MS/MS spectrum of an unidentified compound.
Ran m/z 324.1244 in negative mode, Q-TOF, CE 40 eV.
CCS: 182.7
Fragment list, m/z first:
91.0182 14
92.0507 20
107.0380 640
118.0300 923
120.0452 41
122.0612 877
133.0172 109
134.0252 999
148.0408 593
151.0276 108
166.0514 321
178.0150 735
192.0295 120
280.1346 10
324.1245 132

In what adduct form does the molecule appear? [M-H]-. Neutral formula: C19H19NO4. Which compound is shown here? 2-methoxy-4-(1,2,3,4-tetrahydronaphthalene-1-amido)benzoic acid. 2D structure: COc1cc(NC(=O)C2CCCc3ccccc32)ccc1C(=O)O.
